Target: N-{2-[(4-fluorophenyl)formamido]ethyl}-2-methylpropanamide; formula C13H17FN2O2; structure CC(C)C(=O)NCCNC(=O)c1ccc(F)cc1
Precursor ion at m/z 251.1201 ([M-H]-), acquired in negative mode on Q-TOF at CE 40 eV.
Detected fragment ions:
tall (>30%) | 86.0619, 95.0321
medium (5-30%) | 138.0356, 181.0781
Ion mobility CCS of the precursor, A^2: 159.6
